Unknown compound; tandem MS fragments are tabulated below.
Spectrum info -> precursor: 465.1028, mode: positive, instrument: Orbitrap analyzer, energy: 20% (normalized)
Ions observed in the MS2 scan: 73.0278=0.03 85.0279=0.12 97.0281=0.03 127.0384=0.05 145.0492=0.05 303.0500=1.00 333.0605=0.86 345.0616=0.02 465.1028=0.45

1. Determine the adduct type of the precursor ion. [M+H]+
2. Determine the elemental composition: C21H20O12
3. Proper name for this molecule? quercetin-3'-glucoside
4. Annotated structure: O=c1c(O)c(-c2ccc(O)c(OC3OC(CO)C(O)C(O)C3O)c2)oc2cc(O)cc(O)c12
5. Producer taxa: Gossypium hirsutum, Gossypium arboreum
